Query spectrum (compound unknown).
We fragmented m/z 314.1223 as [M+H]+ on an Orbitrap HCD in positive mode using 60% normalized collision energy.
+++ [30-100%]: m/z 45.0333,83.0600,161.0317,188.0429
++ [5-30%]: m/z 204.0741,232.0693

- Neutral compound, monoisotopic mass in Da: 313.1150
- What's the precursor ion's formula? C13H15F3N5O+
- Assigned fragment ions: 188.0429 C7H5F3N3+, 161.0317 C6H4F3N2+, 83.0600 C4H7N2+
- Which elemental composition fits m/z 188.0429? C7H5F3N3+
- Anyone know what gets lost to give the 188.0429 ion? C6H10N2O
- Provide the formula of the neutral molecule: C13H14F3N5O
- Degrees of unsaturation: 8
- Detected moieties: amide, imidazole, pyrimidine, trifluoromethyl
- Predicted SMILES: Cc1nc(C(=O)NCCn2ccnc2C)cc(C(F)(F)F)n1
